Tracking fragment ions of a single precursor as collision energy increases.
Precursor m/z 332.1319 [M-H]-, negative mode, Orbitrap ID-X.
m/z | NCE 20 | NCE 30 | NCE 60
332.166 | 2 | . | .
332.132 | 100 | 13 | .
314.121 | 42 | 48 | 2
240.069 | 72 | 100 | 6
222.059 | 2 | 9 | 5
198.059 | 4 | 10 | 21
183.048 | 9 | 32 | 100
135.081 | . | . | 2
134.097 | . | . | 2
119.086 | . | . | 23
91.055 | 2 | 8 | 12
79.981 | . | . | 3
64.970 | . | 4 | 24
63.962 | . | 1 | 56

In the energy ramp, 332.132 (C18H22NO3S-) starts as the base peak and 183.048 (C9H11O2S-) ends as it.
Question: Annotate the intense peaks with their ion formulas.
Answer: 314.121 C18H20NO2S-; 240.069 C11H14NO3S-; 198.059 C9H12NO2S-; 183.048 C9H11O2S-; 119.086 C9H11-; 91.055 C7H7-; 64.970 HO2S-; 63.962 O2S-
Question: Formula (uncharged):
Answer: C18H23NO3S
Question: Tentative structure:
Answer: c1(C)cc(C)c(C)cc1S(=O)(=O)NCC(O)Cc1ccccc1
